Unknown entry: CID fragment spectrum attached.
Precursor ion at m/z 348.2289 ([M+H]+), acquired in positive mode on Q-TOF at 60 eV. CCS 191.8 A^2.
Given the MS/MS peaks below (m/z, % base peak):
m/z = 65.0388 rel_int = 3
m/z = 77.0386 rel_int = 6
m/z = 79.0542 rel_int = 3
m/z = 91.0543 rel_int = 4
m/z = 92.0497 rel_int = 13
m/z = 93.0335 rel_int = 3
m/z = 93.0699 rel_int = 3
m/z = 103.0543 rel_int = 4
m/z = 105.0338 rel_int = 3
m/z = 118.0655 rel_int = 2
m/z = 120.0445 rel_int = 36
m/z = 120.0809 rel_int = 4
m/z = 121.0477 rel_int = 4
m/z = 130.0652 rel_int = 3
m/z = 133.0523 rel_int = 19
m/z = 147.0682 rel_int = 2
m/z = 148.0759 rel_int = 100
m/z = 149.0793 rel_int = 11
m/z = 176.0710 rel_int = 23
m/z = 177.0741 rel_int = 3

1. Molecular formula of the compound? C19H29N3O3
2. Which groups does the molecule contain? amide; alcohol; tertiary amine; aniline nitrogen; benzene ring; piperazine
3. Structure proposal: CC1CN(CC(C)(C)O)CCN1C(=O)c1ccc2c(c1)N(C)CCO2
